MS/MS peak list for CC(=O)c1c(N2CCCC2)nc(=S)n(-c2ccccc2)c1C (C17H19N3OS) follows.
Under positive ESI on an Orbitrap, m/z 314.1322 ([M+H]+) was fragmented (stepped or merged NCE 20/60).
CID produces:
# Peak m/z  Abund  assignment
43.0177  0.02  C2H3O+
70.0648  0.06  C4H8N+
95.0488  0.02
118.0648  0.26
120.0804  0.05
126.0369  0.02
162.1025  0.05
177.0479  0.10  C9H9N2S+
179.0637  0.05  C9H11N2S+
221.0743  0.02  C11H13N2OS+
314.1321  1.00  C17H20N3OS+
